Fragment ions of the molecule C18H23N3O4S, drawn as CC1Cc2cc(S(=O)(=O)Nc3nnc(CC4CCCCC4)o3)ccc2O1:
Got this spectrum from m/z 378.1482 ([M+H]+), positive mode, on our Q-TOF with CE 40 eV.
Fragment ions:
#mz;rel. int.
77.0396;0.03
79.0551;0.07
103.0550;0.05
105.0708;0.10
133.0656;1.00
149.0606;0.54
161.0723;0.09
197.0275;0.37
CCS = 197.4
